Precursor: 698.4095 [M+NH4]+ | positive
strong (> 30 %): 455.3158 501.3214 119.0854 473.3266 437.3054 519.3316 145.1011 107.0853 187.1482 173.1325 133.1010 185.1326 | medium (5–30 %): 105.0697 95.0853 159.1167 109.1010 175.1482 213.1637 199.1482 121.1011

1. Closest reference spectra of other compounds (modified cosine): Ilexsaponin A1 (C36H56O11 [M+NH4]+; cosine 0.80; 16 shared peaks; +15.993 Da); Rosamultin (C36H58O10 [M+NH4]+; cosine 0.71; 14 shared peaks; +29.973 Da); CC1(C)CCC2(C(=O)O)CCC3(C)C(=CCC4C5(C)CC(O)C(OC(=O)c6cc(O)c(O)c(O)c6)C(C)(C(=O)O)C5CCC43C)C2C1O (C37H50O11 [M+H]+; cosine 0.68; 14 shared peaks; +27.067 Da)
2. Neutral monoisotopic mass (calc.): 680.3772
3. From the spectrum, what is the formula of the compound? C36H56O12
4. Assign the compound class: Prenol lipids / Terpene glycosides
5. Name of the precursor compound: Suavissimoside R1
6. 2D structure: CC1CCC2(C(=O)OC3OC(CO)C(O)C(O)C3O)CCC3(C)C(=CCC4C5(C)CC(O)C(O)C(C)(C(=O)O)C5CCC43C)C2C1(C)O
7. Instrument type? Orbitrap ID-X, MSn scans merged into one pseudo-MS2
8. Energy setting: merged NCE 15/20/40/60
